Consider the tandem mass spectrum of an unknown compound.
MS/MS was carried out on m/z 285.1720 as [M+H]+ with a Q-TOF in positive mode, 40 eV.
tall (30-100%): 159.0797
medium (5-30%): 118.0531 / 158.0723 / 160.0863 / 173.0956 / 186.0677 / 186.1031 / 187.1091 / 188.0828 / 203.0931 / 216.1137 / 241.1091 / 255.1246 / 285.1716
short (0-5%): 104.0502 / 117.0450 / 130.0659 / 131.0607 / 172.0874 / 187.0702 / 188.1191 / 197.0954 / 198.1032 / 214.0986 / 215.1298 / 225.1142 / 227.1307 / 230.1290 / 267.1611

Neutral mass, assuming [M+H]+: 285.1720 - 1.0073 = 284.1647 Da.
Neutral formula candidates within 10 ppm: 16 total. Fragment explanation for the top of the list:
C8H22ClFN8 +2.6 ppm, 16%
C16H20N4O +3.6 ppm, 68%
C11H20F4N4 +8.1 ppm, 41%
C9H17FN10 +9.0 ppm, 51%
m/z 267.1611 -> C16H19N4+ (from C16H20N4O); no match within C9H17FN10.
best_formula=C16H20N4O ppm_error=+3.6 rdbe=9
Formulas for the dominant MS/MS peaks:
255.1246 C14H15N4O+, loss of C2H6
241.1091 C13H13N4O+, loss of C3H8
227.1307 C13H15N4+, loss of C3H6O
203.0931 C10H11N4O+, loss of C6H10
188.0828 C10H10N3O+, loss of C6H11N
186.0677 C10H8N3O+, loss of C6H13N
173.0956 C12H13O+, loss of C4H8N4
159.0797 C11H11O+, loss of C5H10N4
158.0723 C9H8N3+, loss of C7H13NO
Annotated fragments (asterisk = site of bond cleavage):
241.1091 *C1(NC(=O)c2ccc(-c3nnc(C)[nH]3)cc2)CC1
203.0931 *NC(=O)c1ccc(-c2nnc(C)[nH]2)cc1
188.0828 *C(=O)c1ccc(-c2nnc(C)[nH]2)cc1
186.0677 *C(=O)c1ccc(-c2nnc(C)[nH]2)cc1
Final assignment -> 4-(5-methyl-4H-1,2,4-triazol-3-yl)-N-[1-(propan-2-yl)cyclopropyl]benzamide, C16H20N4O, Cc1nnc(-c2ccc(C(=O)NC3(C(C)C)CC3)cc2)[nH]1
